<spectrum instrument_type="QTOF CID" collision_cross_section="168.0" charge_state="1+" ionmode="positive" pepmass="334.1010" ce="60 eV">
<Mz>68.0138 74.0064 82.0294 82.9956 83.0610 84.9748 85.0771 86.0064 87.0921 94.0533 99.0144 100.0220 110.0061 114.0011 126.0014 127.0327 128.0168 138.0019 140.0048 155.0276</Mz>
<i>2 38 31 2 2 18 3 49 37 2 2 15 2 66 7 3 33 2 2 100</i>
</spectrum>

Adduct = [M+H]+
Formula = C11H19N5O3S2
Smiles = n1sc(NC)c(C(=O)N2CCN(S(=O)(=O)NC)CC2)c1C
Name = N-methyl-4-[3-methyl-5-(methylamino)-1,2-thiazole-4-carbonyl]piperazine-1-sulfonamide
